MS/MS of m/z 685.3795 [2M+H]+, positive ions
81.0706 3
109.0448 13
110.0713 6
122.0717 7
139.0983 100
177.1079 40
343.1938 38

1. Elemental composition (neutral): C19H23FN4O
2. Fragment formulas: 177.1079 C12H14F+; 139.0983 C6H11N4+; 122.0717 C6H8N3+; 110.0713 C5H8N3+; 109.0448 C7H6F+
3. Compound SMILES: O=C(NCc1nncn1C1CC1)C1(c2cccc(F)c2)CCCCC1
4. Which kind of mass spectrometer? Bruker timsTOF Pro 2
5. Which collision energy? 60 eV
6. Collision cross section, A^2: 252.1
